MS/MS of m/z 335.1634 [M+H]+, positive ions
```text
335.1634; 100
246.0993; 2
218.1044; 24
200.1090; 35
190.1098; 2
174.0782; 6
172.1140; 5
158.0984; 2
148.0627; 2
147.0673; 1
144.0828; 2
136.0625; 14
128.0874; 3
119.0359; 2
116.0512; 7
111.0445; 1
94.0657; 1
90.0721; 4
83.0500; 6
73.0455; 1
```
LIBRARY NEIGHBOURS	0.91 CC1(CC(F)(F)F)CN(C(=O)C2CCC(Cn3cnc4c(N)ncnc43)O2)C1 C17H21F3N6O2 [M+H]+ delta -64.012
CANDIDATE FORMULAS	C15H19FN6O2 (+2.3 ppm), C16H28Cl2N2O (-5.2 ppm), C10H25F2N4O4P (-6.1 ppm); 50 CHNOPSFCl formulas within 10 ppm
FORMULA	C15H19FN6O2
FRAGMENTS	200.1090 C10H15FNO2+; 116.0512 C5H7FNO+; 83.0500 C5H7O+
SMILES	CC1(F)CN(C(=O)C2CCC(Cn3cnc4c(N)ncnc43)O2)C1
INSTRUMENT	Bruker timsTOF Pro 2
COLLISION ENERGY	stepped 20/40/60 eV
CCS	179.6
